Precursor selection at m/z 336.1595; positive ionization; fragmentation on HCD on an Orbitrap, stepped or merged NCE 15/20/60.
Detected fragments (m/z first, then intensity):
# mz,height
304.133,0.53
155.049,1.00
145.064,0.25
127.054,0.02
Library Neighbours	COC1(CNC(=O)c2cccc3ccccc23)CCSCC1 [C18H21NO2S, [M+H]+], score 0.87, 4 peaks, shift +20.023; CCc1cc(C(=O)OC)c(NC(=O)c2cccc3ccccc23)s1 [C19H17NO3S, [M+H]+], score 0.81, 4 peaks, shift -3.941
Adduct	[M+H]+
Formula	C21H21NO3
Fragments	304.133 C20H18NO2+; 155.049 C11H7O+; 145.064 C10H9O+
Groups	amide; methoxy; benzene ring
Smiles	COc1cccc(C(CNC(=O)c2cccc3ccccc23)OC)c1
